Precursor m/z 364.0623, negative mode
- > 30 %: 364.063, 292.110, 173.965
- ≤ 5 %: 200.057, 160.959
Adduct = [M-H]-
Neutral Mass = 365.0698
Candidate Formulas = C17H17Cl2N3O2 (-0.6 ppm), C15H13ClFN5O3 (+1.3 ppm), C9H18Cl2FN5O5 (+7.3 ppm); 129 CHNOPSFCl formulas within 10 ppm
Formula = C17H17Cl2N3O2
Fragments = 292.110 C17H14N3O2-
Smiles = O=C(c1c(O)cc(Cl)cc1Cl)N1CCN(Cc2cccnc2)CC1
Instrument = Bruker timsTOF Pro 2
Collision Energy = 40 eV
Ccs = 187.4
